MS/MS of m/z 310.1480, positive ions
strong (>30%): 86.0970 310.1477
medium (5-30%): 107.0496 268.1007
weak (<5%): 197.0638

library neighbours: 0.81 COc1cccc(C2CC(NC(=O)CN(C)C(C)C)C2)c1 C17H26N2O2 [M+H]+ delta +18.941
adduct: [M+H]+
formula: C16H23NO3S
fragments: 268.1007 C13H18NO3S+; 107.0496 C7H7O+; 86.0970 C5H12N+
groups: amide, sulfone, benzene ring
name: N-cyclopropyl-N-ethyl-2-[4-(propane-2-sulfonyl)phenyl]acetamide
smiles: CCN(C(=O)Cc1ccc(S(=O)(=O)C(C)C)cc1)C1CC1
instrument: Bruker timsTOF Pro 2
collision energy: 20 eV
ccs: 179.4
